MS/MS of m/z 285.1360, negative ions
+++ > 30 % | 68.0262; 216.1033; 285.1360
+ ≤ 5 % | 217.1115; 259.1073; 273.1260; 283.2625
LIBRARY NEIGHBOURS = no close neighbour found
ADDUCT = [M-H]-
CANDIDATE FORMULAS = C15H18N4O2 (+1.1 ppm), C9H24Cl2N6 (-2.4 ppm), C10H18F4N4O (+5.6 ppm), C8H15FN10O (+6.4 ppm), C12H24F2O3S (+6.5 ppm); 24 CHNOPSFCl formulas within 10 ppm
FORMULA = C15H18N4O2
FRAGMENTS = 216.1033 C13H14NO2-, 68.0262 C2H2N3-
RDBE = 9
SMILES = Cc1ccc(O)c(C(=O)N2CCCC(n3ccnn3)C2)c1
INSTRUMENT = Bruker timsTOF Pro 2
COLLISION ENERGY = 20 eV
CCS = 167.1
